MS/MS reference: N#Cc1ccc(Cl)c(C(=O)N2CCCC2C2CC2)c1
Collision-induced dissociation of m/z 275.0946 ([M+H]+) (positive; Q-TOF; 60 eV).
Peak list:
67.0544 38 C5H7+
77.0389 24 C6H5+
99.0106 71 C7HN+
100.0185 999 C7H2N+
108.9840 53 C6H2Cl+
135.9953 781 C7H3ClN+
CCS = 161.9
